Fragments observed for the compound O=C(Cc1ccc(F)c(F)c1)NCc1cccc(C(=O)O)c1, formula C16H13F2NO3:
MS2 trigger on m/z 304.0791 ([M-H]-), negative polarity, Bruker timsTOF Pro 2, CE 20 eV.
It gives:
strong (>30%): 127.037 [C7H5F2-] 176.035 [C9H6NO3-] 260.089 [C15H12F2NO-] 304.080 [C16H12F2NO3-]
medium (5-30%): 132.046 [C8H6NO-] 217.084 240.083 [C15H11FNO-]
Collision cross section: 169.1
